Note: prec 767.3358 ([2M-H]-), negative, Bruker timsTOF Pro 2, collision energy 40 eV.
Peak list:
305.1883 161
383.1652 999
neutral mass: 384.1719
formula: C18H28N2O5S
groups: carboxylic acid, tertiary amine, sulfonamide, benzene ring, morpholine
smiles: Cc1ccccc1CCCN1CCOC(CN(CC(=O)O)S(C)(=O)=O)C1
